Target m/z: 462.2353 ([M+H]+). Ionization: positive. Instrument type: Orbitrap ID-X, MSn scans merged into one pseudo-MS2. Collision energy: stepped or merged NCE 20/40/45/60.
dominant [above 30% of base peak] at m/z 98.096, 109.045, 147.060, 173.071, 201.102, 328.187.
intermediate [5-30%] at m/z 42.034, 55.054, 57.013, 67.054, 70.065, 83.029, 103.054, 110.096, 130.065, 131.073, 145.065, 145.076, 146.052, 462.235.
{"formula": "C28H29F2N3O", "fragments": "328.187 C21H24F2N+; 201.102 C12H13N2O+; 173.071 C10H9N2O+; 147.060 C10H8F+; 98.096 C6H12N+", "diagnostic_ions": "109.045 = fluorobenzyl", "class": "Benzene and substituted derivatives / Diphenylmethanes", "smiles": "O=c1[nH]c2ccccc2n1C1CCN(CCCC(c2ccc(F)cc2)c2ccc(F)cc2)CC1", "name": "pimozide"}
